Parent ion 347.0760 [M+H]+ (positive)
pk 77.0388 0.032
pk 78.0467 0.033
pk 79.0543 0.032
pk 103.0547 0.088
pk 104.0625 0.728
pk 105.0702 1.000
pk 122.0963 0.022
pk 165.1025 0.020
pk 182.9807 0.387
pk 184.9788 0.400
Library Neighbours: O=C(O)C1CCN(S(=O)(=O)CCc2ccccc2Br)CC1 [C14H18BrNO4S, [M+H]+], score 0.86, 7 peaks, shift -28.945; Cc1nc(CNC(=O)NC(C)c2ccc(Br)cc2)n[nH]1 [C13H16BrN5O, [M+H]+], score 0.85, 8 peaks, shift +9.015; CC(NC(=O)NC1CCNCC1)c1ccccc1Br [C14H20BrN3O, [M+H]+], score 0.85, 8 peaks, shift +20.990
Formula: C17H19BrN2O
Precursor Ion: C17H20BrN2O+
Groups: urea, benzene ring, aryl bromide
Smiles: CC(NC(=O)NCCc1ccccc1)c1ccc(Br)cc1
Instrument: Bruker timsTOF Pro 2
Collision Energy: 40 eV
Ccs: 171.8
